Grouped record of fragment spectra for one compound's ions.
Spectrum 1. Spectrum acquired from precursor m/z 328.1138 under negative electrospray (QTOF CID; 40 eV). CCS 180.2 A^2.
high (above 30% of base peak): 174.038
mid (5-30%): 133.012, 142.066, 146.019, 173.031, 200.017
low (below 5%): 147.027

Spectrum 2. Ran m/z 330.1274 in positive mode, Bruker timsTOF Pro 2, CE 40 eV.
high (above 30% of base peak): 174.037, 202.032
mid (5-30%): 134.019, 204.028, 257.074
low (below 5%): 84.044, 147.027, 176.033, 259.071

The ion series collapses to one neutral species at 329.1211 from 328.1138 as [M-H]-, 329.1201 from 330.1274 as [M+H]+.
- Predicted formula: C17H19N3O2S
- Fragment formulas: from the [M+H]+ precursor, 257.074 C14H13N2OS+, 202.032 C11H8NOS+, 174.037 C10H8NS+
- Output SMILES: CN(C)C(=O)C1(NC(=O)Cc2nc(-c3ccccc3)cs2)CC1
